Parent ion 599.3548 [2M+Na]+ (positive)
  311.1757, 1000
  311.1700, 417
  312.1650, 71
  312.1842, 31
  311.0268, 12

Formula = C17H24N2O2
Instrument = Bruker timsTOF Pro 2
Collision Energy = 20 eV
Ccs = 237.3
